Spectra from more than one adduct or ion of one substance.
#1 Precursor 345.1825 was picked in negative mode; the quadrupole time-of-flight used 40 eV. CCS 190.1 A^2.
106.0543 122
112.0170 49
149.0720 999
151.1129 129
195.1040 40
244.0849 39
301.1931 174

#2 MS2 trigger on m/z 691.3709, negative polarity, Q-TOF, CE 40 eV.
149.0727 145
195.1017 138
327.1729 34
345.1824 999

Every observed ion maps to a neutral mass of 346.1898 from 345.1825 as [M-H]-; 346.1891 from 691.3709 as [2M-H]-.
Identify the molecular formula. C19H26N2O4
Top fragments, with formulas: from the [2M-H]- precursor, 345.1824 C19H25N2O4-; 327.1729 C19H23N2O3-; 195.1017 C11H15O3-; 149.0727 C8H9N2O-
SMILES: CC(=O)Nc1ccc(NC(=O)C(C)(CC(=O)O)C2CCCCC2)cc1
